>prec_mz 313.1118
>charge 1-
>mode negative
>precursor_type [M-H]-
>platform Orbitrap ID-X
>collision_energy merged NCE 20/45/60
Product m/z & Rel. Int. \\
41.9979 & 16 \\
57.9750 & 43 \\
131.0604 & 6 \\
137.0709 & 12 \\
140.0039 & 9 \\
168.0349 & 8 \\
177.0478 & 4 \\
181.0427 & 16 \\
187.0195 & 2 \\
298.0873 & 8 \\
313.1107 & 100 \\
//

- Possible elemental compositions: C13H16F2N4O3 (+0.1 ppm), C16H18N4OS (-3.4 ppm), C16H15FN4O2 (+3.7 ppm), C9H23N4O4PS (+4.2 ppm); 22 CHNOPSFCl formulas within 5 ppm
- Which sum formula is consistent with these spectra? C16H18N4OS
- What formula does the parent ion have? C16H17N4OS-
- Write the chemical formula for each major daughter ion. 298.0873 C15H14N4OS-; 181.0427 C8H9N2OS-; 140.0039 C5H4N2OS-; 137.0709 C7H9N2O-; 41.9979 CNO-
- Any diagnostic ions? 41.9979 = cyanate
- Chemical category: Organoheterocyclic compounds > Benzimidazoles
- SMILES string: CCCc1cc(=O)nc(SCc2nc3ccccc3n2C)[nH]1
